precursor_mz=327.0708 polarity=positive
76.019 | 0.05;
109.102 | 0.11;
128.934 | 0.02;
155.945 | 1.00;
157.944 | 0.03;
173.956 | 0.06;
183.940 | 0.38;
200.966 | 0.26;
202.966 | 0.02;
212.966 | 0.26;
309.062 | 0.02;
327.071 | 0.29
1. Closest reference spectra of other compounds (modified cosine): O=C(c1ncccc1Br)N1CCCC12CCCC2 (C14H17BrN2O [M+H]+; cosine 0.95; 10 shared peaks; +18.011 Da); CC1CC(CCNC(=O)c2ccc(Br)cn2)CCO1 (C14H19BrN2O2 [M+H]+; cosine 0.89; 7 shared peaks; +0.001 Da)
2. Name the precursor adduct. [M+H]+
3. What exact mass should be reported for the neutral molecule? 326.0630
4. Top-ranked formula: C14H19BrN2O2
5. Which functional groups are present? amide, pyridine, aryl bromide
6. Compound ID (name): 3-bromo-N-[2-(2-methyloxan-4-yl)ethyl]pyridine-2-carboxamide
7. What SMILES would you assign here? CC1CC(CCNC(=O)c2ncccc2Br)CCO1
8. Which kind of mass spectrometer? Bruker timsTOF Pro 2
9. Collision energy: 20/40/60 eV combined
10. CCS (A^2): 168.8
